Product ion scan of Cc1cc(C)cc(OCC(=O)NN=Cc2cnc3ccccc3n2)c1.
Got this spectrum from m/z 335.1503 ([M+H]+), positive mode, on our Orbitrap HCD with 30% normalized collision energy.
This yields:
      m/z intensity
===================
  107.085         5
  123.080        12
  135.080        72
  143.060         7
  156.055        22
  157.063         5
  157.076        16
  158.071         6
  160.076         8
  161.071         7
  161.084        11
  163.075        14
  170.071        50
  173.082       100
  185.082        79
  263.118         9
